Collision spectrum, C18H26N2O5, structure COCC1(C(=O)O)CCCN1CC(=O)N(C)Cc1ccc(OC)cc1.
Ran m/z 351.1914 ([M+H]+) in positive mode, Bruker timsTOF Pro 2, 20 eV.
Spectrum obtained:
Strong [over 30%]: 121.065 | Medium [5 to 30%]: 172.098 / 229.119 / 305.187 / 351.191
CCS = 180.8
